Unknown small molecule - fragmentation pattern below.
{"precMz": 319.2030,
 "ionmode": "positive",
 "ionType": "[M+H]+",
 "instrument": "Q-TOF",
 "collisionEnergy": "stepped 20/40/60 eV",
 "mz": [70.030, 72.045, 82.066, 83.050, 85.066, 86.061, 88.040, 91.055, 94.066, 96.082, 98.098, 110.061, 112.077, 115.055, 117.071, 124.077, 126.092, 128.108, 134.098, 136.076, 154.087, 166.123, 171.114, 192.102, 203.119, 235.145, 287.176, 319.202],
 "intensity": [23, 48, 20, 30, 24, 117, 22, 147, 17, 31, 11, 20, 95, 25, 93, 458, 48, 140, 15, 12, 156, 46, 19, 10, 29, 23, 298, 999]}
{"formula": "C18H26N2O3", "smiles": "COCC(Cc1ccccc1)NC(=O)N1CCOCC1C1CC1", "name": "3-cyclopropyl-N-(1-methoxy-3-phenylpropan-2-yl)morpholine-4-carboxamide"}
